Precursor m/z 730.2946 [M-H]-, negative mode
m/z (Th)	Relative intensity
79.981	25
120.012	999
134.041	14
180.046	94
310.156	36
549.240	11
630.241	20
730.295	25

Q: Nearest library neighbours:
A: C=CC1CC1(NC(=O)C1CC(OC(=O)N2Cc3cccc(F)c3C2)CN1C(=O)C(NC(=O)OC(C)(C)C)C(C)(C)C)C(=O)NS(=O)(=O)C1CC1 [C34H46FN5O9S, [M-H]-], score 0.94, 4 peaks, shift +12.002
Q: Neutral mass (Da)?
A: 731.3000
Q: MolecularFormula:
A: C35H46FN5O9S
Q: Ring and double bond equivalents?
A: 15
Q: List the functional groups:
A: amide; lactam; sulfonamide; carbamate; benzene ring; pyrrolidine; aryl fluoride
Q: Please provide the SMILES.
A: CC(C)(C)OC(=O)NC1CCCCCC=CC2CC2(C(=O)NS(=O)(=O)C2CC2)NC(=O)C2CC(OC(=O)N3Cc4cccc(F)c4C3)CN2C1=O
Q: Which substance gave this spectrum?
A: Danoprevir
Q: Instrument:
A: Orbitrap ID-X
Q: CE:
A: NCE 30
